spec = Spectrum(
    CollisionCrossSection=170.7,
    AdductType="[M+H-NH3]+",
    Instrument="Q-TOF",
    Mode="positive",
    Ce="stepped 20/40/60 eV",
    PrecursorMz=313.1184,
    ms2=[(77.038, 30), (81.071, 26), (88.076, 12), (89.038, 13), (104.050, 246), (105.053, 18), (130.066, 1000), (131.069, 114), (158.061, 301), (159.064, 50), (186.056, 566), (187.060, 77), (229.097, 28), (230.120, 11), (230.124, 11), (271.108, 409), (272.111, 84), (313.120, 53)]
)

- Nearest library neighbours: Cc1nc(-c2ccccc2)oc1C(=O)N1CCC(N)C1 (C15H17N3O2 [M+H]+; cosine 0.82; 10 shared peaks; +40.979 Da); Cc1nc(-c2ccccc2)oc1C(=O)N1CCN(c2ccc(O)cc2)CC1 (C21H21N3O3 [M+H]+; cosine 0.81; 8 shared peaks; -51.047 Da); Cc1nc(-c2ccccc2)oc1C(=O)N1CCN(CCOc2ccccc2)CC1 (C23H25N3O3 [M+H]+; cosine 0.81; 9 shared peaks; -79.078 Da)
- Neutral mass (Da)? 329.1376
- Composition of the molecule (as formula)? C17H19N3O4
- Diagnostic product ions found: 77.038 = phenyl
- Number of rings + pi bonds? 10
- Enter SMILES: Cc1nc(-c2ccccc2)oc1C(=O)N1CCOCC1CC(N)=O
